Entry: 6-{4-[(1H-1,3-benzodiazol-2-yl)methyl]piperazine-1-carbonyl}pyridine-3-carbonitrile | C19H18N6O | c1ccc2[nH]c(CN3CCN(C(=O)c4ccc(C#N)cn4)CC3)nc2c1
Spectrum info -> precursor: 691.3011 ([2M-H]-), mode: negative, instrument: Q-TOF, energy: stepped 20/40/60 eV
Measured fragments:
over 30%: m/z 345.149
5 to 30%: m/z 172.087
up to 5%: m/z 146.071
